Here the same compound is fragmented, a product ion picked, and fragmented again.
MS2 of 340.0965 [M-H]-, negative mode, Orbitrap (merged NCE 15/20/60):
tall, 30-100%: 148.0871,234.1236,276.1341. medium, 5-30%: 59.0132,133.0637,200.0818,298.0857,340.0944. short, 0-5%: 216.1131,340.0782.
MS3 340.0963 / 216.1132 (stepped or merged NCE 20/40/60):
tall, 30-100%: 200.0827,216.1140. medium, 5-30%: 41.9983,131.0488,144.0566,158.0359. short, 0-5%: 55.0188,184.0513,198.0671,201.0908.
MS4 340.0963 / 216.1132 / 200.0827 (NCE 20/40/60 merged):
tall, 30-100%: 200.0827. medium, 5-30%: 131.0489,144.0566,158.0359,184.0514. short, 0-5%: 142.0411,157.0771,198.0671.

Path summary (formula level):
C14H18N3O5S-, minus C2H4O4S gives C12H14N3O-, minus CH4 gives C11H10N3O-
Molecular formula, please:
C14H19N3O5S
Structure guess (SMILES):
CC(=O)OC(C)(C)C(=O)Nc1ccc2c(c1)N(C)S(=O)(=O)N2C
